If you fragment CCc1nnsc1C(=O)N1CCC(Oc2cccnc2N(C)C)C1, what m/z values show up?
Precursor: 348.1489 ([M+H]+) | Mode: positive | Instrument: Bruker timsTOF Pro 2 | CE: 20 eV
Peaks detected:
>30% | 320.1420,182.0646,139.0866 [C7H11N2O+],122.0971 [C8H12N+]
5-30% | 260.1777,154.0704,137.0730,136.1130
